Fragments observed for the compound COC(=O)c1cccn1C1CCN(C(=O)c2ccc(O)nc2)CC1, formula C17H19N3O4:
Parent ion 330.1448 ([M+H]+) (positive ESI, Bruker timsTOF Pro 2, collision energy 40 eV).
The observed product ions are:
        mass       I(rel)
     122.024          100
      94.029           15
      82.066            9
      84.081            7
     154.086            5
